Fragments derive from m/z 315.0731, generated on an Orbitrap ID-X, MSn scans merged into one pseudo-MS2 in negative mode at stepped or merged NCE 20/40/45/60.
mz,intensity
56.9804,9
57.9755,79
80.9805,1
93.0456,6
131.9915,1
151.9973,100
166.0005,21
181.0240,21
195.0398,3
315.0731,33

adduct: [M-H]-
formula: C15H13FN4OS
rdbe: 11
smiles: n1cccc(NC(=O)CN(C)c2nc3c(F)cccc3s2)c1
